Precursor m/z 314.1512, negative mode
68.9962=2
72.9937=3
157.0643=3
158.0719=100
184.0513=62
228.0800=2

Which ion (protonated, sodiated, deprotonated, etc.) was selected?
[M-H]-
Which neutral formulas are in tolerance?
C17H21N3O3 (+0.6 ppm), C10H21N9OS (-1.6 ppm), C14H28ClF2NS (-4.5 ppm); 34 CHNOPSFCl formulas within 10 ppm
So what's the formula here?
C17H21N3O3
What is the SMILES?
CC(C)n1nc(-c2ccccc2)cc1NC(=O)C1COCCO1
Which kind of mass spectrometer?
Bruker timsTOF Pro 2
Which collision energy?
60 eV
CCS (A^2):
184.3
